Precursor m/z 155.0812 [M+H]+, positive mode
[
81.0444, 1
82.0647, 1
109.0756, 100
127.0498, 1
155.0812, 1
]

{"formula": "C7H10N2O2", "neutral_losses": "CH2O2 (formic acid (or H2O + CO)) to 109.0756", "name": "2-(1H-imidazol-4-yl)-2-methylpropanoic acid", "smiles": "C(=O)(O)C(C)(C)c1cnc[nH]1", "instrument": "Orbitrap ID-X", "collision_energy": "30% (normalized)"}
